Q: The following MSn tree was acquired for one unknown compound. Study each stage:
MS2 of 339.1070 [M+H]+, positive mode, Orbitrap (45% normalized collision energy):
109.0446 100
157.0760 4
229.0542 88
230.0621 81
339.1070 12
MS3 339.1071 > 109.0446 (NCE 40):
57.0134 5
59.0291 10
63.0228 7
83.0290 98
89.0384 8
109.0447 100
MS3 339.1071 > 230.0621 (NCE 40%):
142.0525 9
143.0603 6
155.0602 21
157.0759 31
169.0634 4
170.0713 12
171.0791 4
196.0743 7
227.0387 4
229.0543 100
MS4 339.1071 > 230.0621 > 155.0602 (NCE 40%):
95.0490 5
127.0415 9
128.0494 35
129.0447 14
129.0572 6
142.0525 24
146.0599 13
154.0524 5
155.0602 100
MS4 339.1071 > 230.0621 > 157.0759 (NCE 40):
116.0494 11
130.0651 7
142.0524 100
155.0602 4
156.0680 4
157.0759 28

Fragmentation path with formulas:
C18H16FN4S+ -(C11H10N4S)-> C7H6F+
C18H16FN4S+ -(C7H6F)-> C11H10N4S+
- Which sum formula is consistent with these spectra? C18H15FN4S
- Give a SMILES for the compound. Cn1c(SCc2ccc(F)cc2)nnc1-c1c[nH]c2ccccc12
